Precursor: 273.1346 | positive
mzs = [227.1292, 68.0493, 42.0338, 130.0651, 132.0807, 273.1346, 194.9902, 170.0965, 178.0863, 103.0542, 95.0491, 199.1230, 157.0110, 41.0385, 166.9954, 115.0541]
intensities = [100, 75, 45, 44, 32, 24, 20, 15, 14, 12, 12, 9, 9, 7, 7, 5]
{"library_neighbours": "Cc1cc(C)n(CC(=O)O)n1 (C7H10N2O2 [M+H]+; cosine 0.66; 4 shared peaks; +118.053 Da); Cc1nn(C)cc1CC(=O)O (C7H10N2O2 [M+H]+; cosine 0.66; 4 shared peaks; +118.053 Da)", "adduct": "[M+H]+", "formula": "C14H16N4O2", "fragments": "227.1292 C13H15N4+; 68.0493 C4H6N+; 42.0338 C2H4N+", "smiles": "Cn1cc(CN2Cc3ccccc3CC2C(=O)O)nn1", "name": "2-[(1-methyl-1H-1,2,3-triazol-4-yl)methyl]-1,2,3,4-tetrahydroisoquinoline-3-carboxylic acid", "instrument": "Orbitrap ID-X, MSn scans merged into one pseudo-MS2", "collision_energy": "stepped or merged NCE 20/30/40/60"}
